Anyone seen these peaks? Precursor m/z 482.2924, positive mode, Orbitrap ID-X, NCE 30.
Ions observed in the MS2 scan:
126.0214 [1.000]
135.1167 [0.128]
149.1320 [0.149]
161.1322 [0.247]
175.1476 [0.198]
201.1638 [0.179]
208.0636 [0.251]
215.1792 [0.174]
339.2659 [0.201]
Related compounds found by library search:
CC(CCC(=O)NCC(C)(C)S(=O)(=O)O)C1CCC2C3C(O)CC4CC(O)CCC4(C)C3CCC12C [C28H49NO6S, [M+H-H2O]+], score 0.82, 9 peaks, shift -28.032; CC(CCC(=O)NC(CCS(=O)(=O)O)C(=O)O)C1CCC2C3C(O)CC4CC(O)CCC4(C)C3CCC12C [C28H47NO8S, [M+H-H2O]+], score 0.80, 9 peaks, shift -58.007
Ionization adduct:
[M+H-H2O]+
Formula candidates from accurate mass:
C21H46ClN5O4S (-0.4 ppm), C26H45NO6S (-2.1 ppm), C27H41ClF3N3 (+3.2 ppm); 50 CHNOPSFCl formulas within 5 ppm
Give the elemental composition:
C26H45NO6S
What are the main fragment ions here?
208.0636 C7H14NO4S+, 161.1322 C12H17+, 126.0214 C2H8NO3S+
What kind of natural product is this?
Terpenoids; Steroids; Cholane steroids
Q: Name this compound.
Taurodeoxycholic acid
Can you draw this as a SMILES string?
CC(CCC(=O)NCCS(=O)(=O)O)C1CCC2C3CCC4CC(O)CCC4(C)C3CC(O)C12C
What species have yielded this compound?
Homo sapiens
